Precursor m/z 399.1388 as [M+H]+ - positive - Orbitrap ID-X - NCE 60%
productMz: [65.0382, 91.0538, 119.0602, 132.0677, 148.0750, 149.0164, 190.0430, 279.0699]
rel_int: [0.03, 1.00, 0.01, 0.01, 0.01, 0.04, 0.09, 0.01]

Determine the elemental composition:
C22H18N6S
Diagnostic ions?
91.0538 = benzyl/tropylium
2D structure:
c1ccc(CSc2nnc(Cn3nnc4ccccc43)n2-c2ccccc2)cc1
